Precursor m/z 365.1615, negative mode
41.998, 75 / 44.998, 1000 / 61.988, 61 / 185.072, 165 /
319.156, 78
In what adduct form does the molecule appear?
[M+HCOO]-
Based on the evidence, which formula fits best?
C19H20N4O
What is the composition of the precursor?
C20H21N4O3-
Formula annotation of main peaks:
319.156 C19H19N4O-, 185.072 C11H9N2O-, 41.998 CNO-
Do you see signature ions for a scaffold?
41.998 = cyanate
Suggested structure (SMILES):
O=C(NCc1cnn2c1CCCC2)c1ccc(-n2cccc2)cc1
Instrument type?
Orbitrap ID-X, MSn scans merged into one pseudo-MS2
Collision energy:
merged NCE 15/20/40/60
